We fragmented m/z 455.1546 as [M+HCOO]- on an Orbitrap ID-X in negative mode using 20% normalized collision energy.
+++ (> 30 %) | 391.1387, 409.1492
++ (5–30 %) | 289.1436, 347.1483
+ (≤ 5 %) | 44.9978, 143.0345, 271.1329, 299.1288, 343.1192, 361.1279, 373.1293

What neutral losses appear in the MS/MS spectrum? CH2O2 (formic acid from the adduct) to 409.1492. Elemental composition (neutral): C20H26O9. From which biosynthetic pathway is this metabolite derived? Terpenoids / Triterpenoids / Quassinoids. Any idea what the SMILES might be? CC1=CC(=O)C(O)C2(C)C1CC1OC(=O)C(O)C3(O)C4(C)OCC13C2C(O)C4O. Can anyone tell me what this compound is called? Bruceine D. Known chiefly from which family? Simaroubaceae.
